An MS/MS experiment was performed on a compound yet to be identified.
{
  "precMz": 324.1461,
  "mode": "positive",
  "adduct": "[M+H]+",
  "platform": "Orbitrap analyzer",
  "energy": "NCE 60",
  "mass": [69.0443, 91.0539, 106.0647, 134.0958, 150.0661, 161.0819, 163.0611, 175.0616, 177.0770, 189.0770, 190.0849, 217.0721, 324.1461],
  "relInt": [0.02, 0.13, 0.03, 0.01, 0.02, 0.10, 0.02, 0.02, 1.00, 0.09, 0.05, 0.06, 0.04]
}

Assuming [M+H]+, subtracting the adduct gives 324.1461 - 1.0073 = 323.1388 Da for the neutral.
Formula: C17H17N5O2, +1.9 ppm, RDBE 12 (one of 18 candidates at 5 ppm).
Product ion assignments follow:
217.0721 C10H9N4O2+, loss of C7H9N
189.0770 C9H9N4O+, loss of C8H9NO
177.0770 C8H9N4O+, loss of C9H9NO
161.0819 C8H9N4+, loss of C9H9NO2
91.0539 C7H7+, loss of C10H11N5O2; benzyl/tropylium
For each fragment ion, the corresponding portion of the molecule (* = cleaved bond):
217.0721 *C(=O)Cn1cnc2nc3n(c2c1=O)CCC3
189.0770 *Cn1cnc2nc3n(c2c1=O)CCC3
177.0770 *n1cnc2nc3n(c2c1=O)CCC3
91.0539 *Cc1ccccc1
The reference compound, O=C(Cn1cnc2nc3n(c2c1=O)CCC3)NCc1ccccc1, has the formula C17H17N5O2.
